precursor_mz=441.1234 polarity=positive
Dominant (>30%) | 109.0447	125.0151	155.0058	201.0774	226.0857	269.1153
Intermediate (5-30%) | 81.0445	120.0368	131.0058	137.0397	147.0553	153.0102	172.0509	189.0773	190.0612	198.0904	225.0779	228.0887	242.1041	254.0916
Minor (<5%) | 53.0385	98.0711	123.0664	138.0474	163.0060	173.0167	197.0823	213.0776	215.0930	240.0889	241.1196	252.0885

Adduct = [M+H]+
Formula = C21H18ClFN6O2
Fragments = 155.0058 C8H5ClF+, 125.0151 C7H6Cl+, 109.0447 C7H6F+
Smiles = Cn1nccc1Nc1nccc(-c2ccn(C(CO)c3ccc(Cl)c(F)c3)c(=O)c2)n1
Name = Ravoxertinib
Instrument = Orbitrap ID-X
Collision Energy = NCE 60
